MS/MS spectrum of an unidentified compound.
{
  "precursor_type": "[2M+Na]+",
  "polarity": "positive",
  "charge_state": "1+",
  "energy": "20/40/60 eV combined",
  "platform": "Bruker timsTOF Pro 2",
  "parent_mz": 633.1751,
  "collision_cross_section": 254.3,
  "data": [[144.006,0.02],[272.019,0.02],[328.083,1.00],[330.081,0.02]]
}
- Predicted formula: C15H16ClN3O2
- Which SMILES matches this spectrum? CC(C)COc1ncccc1C(=O)Nc1ncccc1Cl
